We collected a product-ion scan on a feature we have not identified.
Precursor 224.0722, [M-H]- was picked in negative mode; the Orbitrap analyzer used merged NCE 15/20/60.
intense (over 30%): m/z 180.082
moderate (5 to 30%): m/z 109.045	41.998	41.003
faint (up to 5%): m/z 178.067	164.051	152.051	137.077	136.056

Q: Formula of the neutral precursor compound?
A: C11H12FNO3
Q: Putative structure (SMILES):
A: CC(=O)NC(C(=O)O)c1ccc(F)c(C)c1
Q: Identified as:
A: 2-acetamido-2-(4-fluoro-3-methylphenyl)acetic acid
